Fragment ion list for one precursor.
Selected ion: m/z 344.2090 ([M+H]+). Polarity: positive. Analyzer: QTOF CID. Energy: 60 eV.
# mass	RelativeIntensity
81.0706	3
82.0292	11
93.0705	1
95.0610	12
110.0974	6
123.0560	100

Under [M+H]+, neutral M equals 344.2090 - 1.0073 = 343.2017 Da.
Taking C18H25N5O2 from the 28 candidates at 10 ppm (+2.6 ppm error, RDBE 9).
Fragment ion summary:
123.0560 C6H7N2O+, loss of C12H19N3O
110.0974 C7H12N+, loss of C11H14N4O2
95.0610 C5H7N2+, loss of C13H19N3O2
82.0292 C4H4NO+, loss of C14H22N4O
81.0706 C6H9+, loss of C12H17N5O2
Parts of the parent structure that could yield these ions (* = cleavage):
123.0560 *C(=O)c1nc(C)[nH]c1C
110.0974 *N1CC2CCCC2(*)C1
95.0610 *c1nc(C)[nH]c1C
Output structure n1oc(C23CCCC2CN(C(=O)c2nc(C)[nH]c2C)C3)nc1C(C)C, formula C18H25N5O2.
